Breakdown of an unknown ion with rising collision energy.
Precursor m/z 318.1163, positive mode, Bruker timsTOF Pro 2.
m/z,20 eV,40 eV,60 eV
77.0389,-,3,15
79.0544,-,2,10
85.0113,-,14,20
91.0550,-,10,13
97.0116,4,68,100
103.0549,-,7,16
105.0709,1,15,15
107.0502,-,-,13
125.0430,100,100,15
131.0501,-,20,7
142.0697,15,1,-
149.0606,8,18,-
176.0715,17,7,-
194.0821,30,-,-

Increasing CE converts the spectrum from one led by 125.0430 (C7H9S+) to one led by 97.0116 (C5H5S+).
Question: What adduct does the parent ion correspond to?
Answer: [M+H]+
Question: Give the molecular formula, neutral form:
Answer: C17H19NO3S
Question: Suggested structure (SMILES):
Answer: CC(CNC(=O)CCc1ccc(C(=O)O)cc1)c1cccs1
